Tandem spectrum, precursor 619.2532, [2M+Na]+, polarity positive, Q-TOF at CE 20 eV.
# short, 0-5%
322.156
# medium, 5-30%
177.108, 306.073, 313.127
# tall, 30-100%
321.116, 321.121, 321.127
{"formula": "C17H18N2O3"}
